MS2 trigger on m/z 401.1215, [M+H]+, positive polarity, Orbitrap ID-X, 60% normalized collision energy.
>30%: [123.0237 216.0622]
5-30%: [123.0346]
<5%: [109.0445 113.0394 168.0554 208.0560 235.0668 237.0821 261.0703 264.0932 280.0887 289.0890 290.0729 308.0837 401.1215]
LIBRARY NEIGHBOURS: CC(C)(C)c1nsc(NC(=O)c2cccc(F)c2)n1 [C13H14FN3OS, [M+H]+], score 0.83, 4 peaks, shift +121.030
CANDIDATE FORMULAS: C23H14F2N4O (+1.6 ppm), C15H24ClF2N2O4P (+3.0 ppm), C26H13FN4 (+4.5 ppm), C12H22ClF5N4OS (+4.8 ppm); 97 CHNOPSFCl formulas within 5 ppm
FORMULA: C23H14F2N4O
GROUPS: benzene ring; pyrazole; pyrimidine; aryl fluoride
SMILES: c1nn(-c2ccccc2)c2nc(-c3ccccc3F)n(-c3ccc(F)cc3)c(=O)c12
